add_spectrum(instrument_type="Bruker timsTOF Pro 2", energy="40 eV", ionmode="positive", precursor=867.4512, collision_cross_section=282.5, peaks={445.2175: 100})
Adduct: [2M+Na]+
Formula: C22H29F3N4O
Precursor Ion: C44H58F6N8NaO2+
